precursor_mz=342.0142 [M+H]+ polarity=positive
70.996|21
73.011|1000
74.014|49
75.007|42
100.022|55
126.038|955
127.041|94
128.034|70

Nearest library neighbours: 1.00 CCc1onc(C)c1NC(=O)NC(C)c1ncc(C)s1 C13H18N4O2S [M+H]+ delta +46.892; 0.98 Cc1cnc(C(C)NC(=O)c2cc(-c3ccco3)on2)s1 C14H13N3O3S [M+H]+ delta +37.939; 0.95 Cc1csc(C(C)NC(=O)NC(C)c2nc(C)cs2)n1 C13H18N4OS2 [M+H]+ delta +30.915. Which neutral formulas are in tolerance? C21H8ClNS (+1.0 ppm), C8H15ClF2NO5PS (+1.2 ppm), C8H13Cl2F3N3O2P (-1.6 ppm), C13H12ClN3O2S2 (+2.9 ppm), C14H7N5O2S2 (+8.2 ppm); 113 CHNOPSFCl formulas within 10 ppm. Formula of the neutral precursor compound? C13H12ClN3O2S2. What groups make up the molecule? nitrile, sulfonamide, benzene ring, thiazole, aryl chloride. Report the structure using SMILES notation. Cc1cnc(C(C)NS(=O)(=O)c2cc(Cl)ccc2C#N)s1. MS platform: Bruker timsTOF Pro 2. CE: 60 eV. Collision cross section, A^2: 170.1.
